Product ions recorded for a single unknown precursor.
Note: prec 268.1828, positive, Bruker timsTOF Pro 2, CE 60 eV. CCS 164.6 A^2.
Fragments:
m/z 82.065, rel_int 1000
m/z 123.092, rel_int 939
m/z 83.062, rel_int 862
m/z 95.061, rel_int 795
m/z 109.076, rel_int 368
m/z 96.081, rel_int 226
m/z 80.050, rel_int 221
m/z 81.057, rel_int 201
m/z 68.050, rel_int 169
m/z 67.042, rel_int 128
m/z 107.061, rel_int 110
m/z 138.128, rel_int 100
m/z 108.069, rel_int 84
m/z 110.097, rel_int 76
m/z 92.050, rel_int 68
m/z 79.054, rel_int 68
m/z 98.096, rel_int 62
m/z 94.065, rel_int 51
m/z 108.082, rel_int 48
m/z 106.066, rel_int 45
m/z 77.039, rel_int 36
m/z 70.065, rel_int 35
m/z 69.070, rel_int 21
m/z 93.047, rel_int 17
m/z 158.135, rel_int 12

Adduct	[M+H]+
Formula	C14H22FN3O
Smiles	Cn1cc(C(C)(C)C(=O)N2CCCC(C)(F)C2)cn1
